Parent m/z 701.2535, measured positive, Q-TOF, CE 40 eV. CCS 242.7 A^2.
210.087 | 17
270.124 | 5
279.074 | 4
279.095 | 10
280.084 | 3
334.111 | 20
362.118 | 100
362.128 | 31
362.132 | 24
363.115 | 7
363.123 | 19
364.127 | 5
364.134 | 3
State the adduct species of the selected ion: [2M+Na]+. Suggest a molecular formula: C15H16F3N5O. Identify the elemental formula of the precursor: C30H32F6N10NaO2+.
